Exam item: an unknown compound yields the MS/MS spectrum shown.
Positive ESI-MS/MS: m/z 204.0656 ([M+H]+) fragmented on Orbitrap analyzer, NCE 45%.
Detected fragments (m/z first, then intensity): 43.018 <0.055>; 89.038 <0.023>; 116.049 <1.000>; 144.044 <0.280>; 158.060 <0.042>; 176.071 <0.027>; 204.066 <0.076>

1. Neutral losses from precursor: CH2O2 (formic acid (or H2O + CO)) to 158.060
2. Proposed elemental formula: C11H9NO3
3. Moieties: carboxylic acid, benzene ring
4. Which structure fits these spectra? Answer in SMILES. Cc1oc(-c2ccccc2)nc1C(=O)O
